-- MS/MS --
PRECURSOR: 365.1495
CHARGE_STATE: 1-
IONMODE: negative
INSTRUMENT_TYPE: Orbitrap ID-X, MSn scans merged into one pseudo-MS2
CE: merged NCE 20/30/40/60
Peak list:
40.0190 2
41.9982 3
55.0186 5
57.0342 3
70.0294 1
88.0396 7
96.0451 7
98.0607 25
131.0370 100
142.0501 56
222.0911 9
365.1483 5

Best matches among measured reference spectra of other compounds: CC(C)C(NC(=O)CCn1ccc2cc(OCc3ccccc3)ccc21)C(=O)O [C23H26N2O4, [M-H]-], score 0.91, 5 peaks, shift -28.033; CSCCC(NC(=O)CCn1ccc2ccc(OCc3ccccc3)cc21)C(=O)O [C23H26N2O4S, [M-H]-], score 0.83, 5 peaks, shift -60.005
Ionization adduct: [M-H]-
Formulas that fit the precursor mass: C16H31ClN2OS2 (+0.4 ppm), C21H22N2O4 (-3.2 ppm), C13H23FN4O7 (+4.6 ppm); 40 CHNOPSFCl formulas within 5 ppm
Empirical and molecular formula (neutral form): C21H22N2O4
Give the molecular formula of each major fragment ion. 222.0911 C15H12NO-, 142.0501 C6H8NO3-, 131.0370 C8H5NO-, 98.0607 C5H8NO-, 96.0451 C5H6NO-
Are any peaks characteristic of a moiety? 41.9982 = cyanate
What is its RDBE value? 12
Class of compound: Amino acids, peptides, and analogues
2D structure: CC(NC(=O)CCn1ccc2ccc(OCc3ccccc3)cc21)C(=O)O
